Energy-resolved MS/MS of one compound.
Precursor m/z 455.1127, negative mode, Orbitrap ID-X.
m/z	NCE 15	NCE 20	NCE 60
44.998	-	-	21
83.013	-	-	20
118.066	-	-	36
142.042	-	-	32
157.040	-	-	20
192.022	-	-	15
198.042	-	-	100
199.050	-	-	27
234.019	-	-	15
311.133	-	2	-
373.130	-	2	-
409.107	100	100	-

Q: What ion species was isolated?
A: [M+HCOO]-
Q: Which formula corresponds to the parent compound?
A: C21H19ClN4O3
Q: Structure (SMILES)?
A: CC(=O)Nc1cccc(C(C)=NNC(=O)c2c(-c3ccccc3Cl)noc2C)c1
